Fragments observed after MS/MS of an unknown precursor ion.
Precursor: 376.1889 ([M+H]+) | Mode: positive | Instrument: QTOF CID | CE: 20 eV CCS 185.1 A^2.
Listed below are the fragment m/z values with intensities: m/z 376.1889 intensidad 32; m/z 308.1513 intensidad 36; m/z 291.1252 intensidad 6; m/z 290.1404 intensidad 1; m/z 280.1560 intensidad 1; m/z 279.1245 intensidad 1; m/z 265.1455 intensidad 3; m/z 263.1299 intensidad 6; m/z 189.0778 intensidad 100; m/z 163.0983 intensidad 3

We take [M+H]+, so the intact neutral weighs 376.1889 - 1.0073 = 375.1816 Da.
65 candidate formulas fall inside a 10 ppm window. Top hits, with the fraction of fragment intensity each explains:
C17H30FN3OS2 +0.5 ppm, 100%
C17H22FN7O2 -0.7 ppm, 98%
C14H26ClF4N5 +0.9 ppm, 94%
C20H21N7O +2.3 ppm, 100%
C10H27F2N9S2 +4.6 ppm, 98%
Result: C20H21N7O (+2.3 ppm, RDBE 14). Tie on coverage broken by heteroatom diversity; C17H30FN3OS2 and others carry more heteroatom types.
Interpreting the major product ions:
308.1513 C17H18N5O+, loss of C3H4N2
291.1252 C17H15N4O+, loss of C3H7N3
189.0778 C9H9N4O+, loss of C11H13N3
Which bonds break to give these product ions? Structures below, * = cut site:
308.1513 *Cc1cccc(CNC(=O)c2cn(C)nc2-c2cnn(C)c2)c1
189.0778 *C(=O)c1cn(C)nc1-c1cnn(C)c1
Correct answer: Cn1cc(-c2nn(C)cc2C(=O)NCc2cccc(Cn3cccn3)c2)cn1 with formula C20H21N7O
Isomers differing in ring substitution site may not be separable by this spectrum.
